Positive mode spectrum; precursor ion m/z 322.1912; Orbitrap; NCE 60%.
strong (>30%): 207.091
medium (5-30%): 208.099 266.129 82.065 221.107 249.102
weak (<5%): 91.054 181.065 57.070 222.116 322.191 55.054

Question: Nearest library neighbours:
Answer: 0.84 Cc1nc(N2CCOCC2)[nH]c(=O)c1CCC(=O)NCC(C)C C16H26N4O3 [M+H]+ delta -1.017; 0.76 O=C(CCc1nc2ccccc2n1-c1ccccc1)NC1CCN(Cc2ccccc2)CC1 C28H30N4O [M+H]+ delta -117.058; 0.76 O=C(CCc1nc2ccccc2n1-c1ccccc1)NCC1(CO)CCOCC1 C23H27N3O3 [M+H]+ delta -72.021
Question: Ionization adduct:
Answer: [M+H]+
Question: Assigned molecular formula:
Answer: C20H23N3O
Question: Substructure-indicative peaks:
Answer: 91.054 = benzyl/tropylium
Question: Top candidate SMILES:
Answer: CC(C)(C)NC(=O)CCc1ccc2nc(-c3ccccc3)[nH]c2c1
